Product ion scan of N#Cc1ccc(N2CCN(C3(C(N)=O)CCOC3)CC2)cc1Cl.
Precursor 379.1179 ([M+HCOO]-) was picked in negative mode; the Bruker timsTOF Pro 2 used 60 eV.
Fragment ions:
strong (>30%): 115.0301 151.0073
medium (5-30%): 141.0469 150.0113 177.0235
weak (<5%): 88.0190 102.0331 110.0607 123.0561 155.0832 229.0160
Ion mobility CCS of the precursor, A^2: 190.7
